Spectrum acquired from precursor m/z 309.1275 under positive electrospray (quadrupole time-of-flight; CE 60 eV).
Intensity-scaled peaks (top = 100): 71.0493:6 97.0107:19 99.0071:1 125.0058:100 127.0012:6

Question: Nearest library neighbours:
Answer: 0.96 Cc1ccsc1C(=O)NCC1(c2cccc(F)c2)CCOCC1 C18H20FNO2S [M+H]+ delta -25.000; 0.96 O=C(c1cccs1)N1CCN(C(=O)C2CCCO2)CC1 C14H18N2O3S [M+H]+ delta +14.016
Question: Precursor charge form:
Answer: [M+H]+
Question: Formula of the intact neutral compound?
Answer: C15H20N2O3S
Question: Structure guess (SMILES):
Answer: Cc1ccc(C(=O)N2CCN(C(=O)C3CCCO3)CC2)s1
